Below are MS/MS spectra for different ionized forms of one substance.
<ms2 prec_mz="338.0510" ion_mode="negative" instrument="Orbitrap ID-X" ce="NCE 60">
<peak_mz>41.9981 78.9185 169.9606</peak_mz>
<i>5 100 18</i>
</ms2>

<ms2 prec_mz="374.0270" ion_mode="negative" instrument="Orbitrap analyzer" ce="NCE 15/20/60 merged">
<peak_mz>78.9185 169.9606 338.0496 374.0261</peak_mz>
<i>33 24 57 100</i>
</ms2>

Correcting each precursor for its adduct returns 339.0583 from 338.0510 as [M-H]-, 339.0576 from 374.0270 as [M+Cl]-.
- What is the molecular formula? C14H18BrN3O2
- Annotate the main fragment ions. from the [M+Cl]- precursor, 338.0496 C14H17BrN3O2-; 169.9606 C6H5BrN-; 78.9185 Br-
- What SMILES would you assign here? NC(=O)C1CCN(CC(=O)Nc2ccc(Br)cc2)CC1
